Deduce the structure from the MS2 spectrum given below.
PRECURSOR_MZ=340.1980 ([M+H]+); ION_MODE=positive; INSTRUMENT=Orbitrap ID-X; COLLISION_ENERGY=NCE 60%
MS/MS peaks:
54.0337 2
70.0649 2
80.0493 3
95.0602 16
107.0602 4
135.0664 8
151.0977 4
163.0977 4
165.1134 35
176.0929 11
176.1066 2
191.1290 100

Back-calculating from [M+H]+, 340.1980 - 1.0073 yields a neutral mass of 339.1907 Da.
5 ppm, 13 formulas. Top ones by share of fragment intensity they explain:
C15H25N5O4 +0.2 ppm, 100%
C16H21N9 -3.7 ppm, 99%
C16H26FN5S +4.2 ppm, 99%
Equal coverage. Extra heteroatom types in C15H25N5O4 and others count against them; C16H21N9 stands (-3.7 ppm, RDBE 11).
Can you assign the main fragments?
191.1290 C10H15N4+, loss of C6H7N5
176.0929 C8H10N5+, loss of C8H12N4
165.1134 C8H13N4+, loss of C8H9N5
163.0977 C8H11N4+, loss of C8H11N5
151.0977 C7H11N4+, loss of C9H11N5
135.0664 C6H7N4+, loss of C10H15N5
107.0602 C6H7N2+, loss of C10H15N7
Structural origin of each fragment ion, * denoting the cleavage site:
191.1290 *CCN(CC*)c1cc(N(C)C)ncn1
135.0664 *c1ccc2nnc(C)n2n1
Confirmed: Cc1nnc2ccc(N3CCN(c4cc(N(C)C)ncn4)CC3)nn12 (C16H21N9).
